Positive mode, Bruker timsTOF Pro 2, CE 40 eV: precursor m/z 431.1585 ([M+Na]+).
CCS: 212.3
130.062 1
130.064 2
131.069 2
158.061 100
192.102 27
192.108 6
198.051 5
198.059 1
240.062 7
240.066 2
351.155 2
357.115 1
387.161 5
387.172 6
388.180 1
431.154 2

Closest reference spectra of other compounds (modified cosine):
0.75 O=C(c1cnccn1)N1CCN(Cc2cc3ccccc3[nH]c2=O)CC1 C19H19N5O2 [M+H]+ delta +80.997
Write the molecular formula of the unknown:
C23H24N2O5
Assigned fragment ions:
387.172 C22H24N2NaO3+; 192.102 C11H14NO2+; 158.061 C10H8NO+
Which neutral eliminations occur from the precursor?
CO2 (carbon dioxide) to 387.172
Deduced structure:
COc1cc2c(cc1OC)C(CC(=O)O)N(C(=O)c1cccc3c1ccn3C)CC2
Compound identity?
2-[6,7-dimethoxy-2-(1-methyl-1H-indole-4-carbonyl)-1,2,3,4-tetrahydroisoquinolin-1-yl]acetic acid
